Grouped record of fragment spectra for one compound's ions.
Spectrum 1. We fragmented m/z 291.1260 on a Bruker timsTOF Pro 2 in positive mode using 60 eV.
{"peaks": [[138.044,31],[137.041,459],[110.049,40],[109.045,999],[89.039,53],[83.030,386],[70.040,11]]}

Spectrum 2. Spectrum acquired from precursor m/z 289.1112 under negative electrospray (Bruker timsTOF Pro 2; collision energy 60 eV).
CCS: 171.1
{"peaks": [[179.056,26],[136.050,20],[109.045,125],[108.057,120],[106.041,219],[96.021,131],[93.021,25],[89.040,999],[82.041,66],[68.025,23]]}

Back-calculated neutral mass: 290.1187 from 291.1260 as [M+H]+; 290.1185 from 289.1112 as [M-H]-.
Question: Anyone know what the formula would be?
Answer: C14H15FN4O2
Question: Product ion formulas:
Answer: from the [M-H]- precursor, 109.045 C7H6F-, 108.057 C5H6N3-, 106.041 C5H4N3-, 96.021 C3H2N3O-, 89.040 C7H5-
Question: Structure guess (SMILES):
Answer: Cc1cccc(C(=O)NC2CCOC2c2ncn[nH]2)c1F
